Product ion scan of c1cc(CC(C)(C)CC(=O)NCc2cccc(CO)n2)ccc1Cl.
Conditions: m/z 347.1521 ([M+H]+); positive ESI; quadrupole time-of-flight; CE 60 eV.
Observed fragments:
m/z (Th)	relative abundance	Ion
77.038	12	C6H5+
79.054	10	C6H7+
80.049	7	C5H6N+
89.039	7	C7H5+
92.049	5	C6H6N+
93.057	9	C6H7N+
94.065	7	C6H8N+
103.054	6
121.076	11	C7H9N2+
122.060	7	C7H8NO+
125.016	100	C7H6Cl+
139.031	7
139.087	3	C7H11N2O+
141.070	7
156.093	11	C12H12+
CCS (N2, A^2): 175.6
